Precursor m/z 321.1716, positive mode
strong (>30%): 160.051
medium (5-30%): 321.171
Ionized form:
[M+H]+
Exact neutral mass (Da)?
320.1637
Predicted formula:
C19H20N4O
What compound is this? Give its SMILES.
Cc1ccn2ncc(C(=O)N(C)CC3CCc4ccccc43)c2n1
Instrument:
Bruker timsTOF Pro 2
Collision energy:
20 eV
Collision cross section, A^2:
169.8
